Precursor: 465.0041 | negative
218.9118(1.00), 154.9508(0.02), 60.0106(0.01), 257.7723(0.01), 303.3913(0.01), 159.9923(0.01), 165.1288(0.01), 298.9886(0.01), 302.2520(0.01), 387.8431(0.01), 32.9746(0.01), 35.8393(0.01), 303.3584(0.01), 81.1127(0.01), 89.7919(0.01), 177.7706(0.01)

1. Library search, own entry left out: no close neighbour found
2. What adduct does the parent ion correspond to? [M-H]-
3. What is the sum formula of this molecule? C18H16BrFN4O3S
4. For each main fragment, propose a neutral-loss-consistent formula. 218.9118 C6H4BrO2S-
5. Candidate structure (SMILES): O=C(CCS(=O)(=O)c1ccc(Br)cc1)Nc1ncn(Cc2cccc(F)c2)n1
6. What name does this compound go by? 3-(4-bromobenzenesulfonyl)-N-{1-[(3-fluorophenyl)methyl]-1H-1,2,4-triazol-3-yl}propanamide
7. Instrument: Bruker timsTOF Pro 2
8. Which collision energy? 20/40/60 eV combined
9. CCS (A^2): 192.2
